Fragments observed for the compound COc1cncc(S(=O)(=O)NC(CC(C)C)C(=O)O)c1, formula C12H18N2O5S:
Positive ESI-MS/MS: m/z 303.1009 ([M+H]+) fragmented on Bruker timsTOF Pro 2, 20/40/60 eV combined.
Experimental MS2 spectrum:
strong (>30%): 109.0530 [C6H7NO+] 257.0963 [C11H17N2O3S+] 303.1017 [C12H19N2O5S+]
medium (5-30%): 108.0455 [C6H6NO+] 174.0226 [C6H8NO3S+] 189.0337 [C6H9N2O3S+]
weak (<5%): 79.0428 [C5H5N+] 80.0506 [C5H6N+] 126.0558 201.0337 [C7H9N2O3S+]
CCS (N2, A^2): 170.8
